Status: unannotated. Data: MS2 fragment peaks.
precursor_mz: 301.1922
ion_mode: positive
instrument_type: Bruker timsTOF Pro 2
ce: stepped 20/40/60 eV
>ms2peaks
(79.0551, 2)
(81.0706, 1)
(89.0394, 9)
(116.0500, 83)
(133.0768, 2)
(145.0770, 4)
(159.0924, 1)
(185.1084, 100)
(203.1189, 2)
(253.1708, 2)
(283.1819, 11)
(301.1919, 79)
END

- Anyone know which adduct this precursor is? [M+H]+
- Neutral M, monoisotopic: 300.1838
- Elemental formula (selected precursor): C18H25N2O2+
- Interpreted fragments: 283.1819 C18H23N2O+, 185.1084 C12H13N2+, 116.0500 C8H6N+
- What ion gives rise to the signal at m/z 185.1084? C12H13N2+
- Which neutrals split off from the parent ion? H2O (water) to 283.1819
- Assigned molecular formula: C18H24N2O2
- Double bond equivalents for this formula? 8
- What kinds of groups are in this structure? alcohol; tertiary amine; nitrile; benzene ring; pyrrolidine
- Structural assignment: CC1(O)CCOCC1C1CCCN1Cc1ccccc1C#N
